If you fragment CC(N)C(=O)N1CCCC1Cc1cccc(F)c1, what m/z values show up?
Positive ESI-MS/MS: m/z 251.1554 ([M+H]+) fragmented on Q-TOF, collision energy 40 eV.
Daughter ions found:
[70.0655,32]
[109.0452,100]
[115.0540,6]
[123.0620,5]
[135.0609,49]
[148.0681,5]
[163.0920,31]
[180.1191,47]
